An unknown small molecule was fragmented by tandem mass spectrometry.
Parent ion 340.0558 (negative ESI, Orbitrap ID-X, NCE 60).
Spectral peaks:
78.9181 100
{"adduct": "[M-H]-", "precursor_ion": "C15H19BrNO3-", "formula": "C15H20BrNO3", "groups": "carboxylic acid, aniline nitrogen, benzene ring, aryl bromide", "smiles": "CCN(c1cc(Br)cc(C(=O)O)c1C)C1CCOCC1"}
